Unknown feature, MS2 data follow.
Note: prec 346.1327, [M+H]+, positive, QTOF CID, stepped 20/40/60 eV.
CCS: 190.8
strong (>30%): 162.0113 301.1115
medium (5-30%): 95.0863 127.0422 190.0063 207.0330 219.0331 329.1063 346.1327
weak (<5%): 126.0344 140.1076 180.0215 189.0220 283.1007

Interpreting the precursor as [M+H]+ gives M = 346.1327 - 1.0073, i.e. 345.1254 Da.
Formula: C18H20ClN3O2, +3.0 ppm, RDBE 10 (one of 64 candidates at 10 ppm).
Subformula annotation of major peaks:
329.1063 C18H18ClN2O2+, loss of ammonia (H3N)
301.1115 C17H18ClN2O+, loss of formamide (or NH3 + CO) (CH3NO)
219.0331 C11H8ClN2O+, loss of C7H13NO
207.0330 C10H8ClN2O+, loss of C8H13NO
190.0063 C10H5ClNO+, loss of C8H16N2O
162.0113 C9H5ClN+, loss of C9H16N2O2
95.0863 C7H11+, loss of C11H10ClN3O2
Substructure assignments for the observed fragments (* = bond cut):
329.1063 *C(=O)C1CCC(CNC(=O)c2ccc3ccc(Cl)cc3n2)CC1
301.1115 *C1CCC(CNC(=O)c2ccc3ccc(Cl)cc3n2)CC1
219.0331 *CNC(=O)c1ccc2ccc(Cl)cc2n1
207.0330 *NC(=O)c1ccc2ccc(Cl)cc2n1
Pretty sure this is NC(=O)C1CCC(CNC(=O)c2ccc3ccc(Cl)cc3n2)CC1 - formula checks out as C18H20ClN3O2.
Stereochemistry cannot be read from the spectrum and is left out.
